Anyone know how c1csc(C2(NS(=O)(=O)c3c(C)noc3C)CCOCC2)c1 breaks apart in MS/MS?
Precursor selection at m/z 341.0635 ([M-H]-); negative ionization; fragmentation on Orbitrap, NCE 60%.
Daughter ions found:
dominant: 82.9955 [C4H3S-] 227.0486 [C9H11N2O3S-]
intermediate: 63.9619 [O2S-] 68.0500 [C4H6N-] 122.0605 132.0117 [C4H6NO2S-]
minor: 56.9799 69.0340 [C4H5O-] 80.0499 [C5H6N-] 96.0449 [C5H6NO-] 119.0608 121.0764
